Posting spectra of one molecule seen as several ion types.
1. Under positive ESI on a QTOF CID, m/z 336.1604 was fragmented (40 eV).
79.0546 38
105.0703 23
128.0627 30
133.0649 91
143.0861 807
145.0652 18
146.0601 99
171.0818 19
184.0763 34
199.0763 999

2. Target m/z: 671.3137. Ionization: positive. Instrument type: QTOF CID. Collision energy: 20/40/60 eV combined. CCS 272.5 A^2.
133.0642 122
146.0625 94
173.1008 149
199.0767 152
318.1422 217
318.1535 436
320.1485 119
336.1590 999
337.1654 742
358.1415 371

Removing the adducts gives 335.1531 from 336.1604 as [M+H]+, 335.1532 from 671.3137 as [2M+H]+.
1. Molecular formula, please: C21H21NO3
2. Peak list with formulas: from the [M+H]+ precursor, 199.0763 C13H11O2+; 146.0601 C9H8NO+; 143.0861 C11H11+; 133.0649 C9H9O+; 79.0546 C6H7+
3. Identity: 5-(4-ethylphenyl)-N-[5-(hydroxymethyl)-2-methylphenyl]furan-2-carboxamide
4. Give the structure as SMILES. CCc1ccc(-c2ccc(C(=O)Nc3cc(CO)ccc3C)o2)cc1
